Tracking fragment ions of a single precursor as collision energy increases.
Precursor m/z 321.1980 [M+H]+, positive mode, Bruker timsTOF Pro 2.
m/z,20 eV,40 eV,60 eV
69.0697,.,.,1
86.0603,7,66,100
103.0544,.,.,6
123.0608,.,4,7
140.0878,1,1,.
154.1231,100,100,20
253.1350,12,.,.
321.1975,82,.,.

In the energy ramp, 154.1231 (C9H16NO+) starts as the base peak and 86.0603 (C4H8NO+) ends as it.
- Dominant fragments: 253.1350 C13H18FN2O2+, 154.1231 C9H16NO+, 86.0603 C4H8NO+
- Top-ranked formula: C18H25FN2O2
- What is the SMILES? C1CCC(N2CCOCC2C(=O)NCCc2cccc(F)c2)C1
- Can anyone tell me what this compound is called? 4-cyclopentyl-N-[2-(3-fluorophenyl)ethyl]morpholine-3-carboxamide
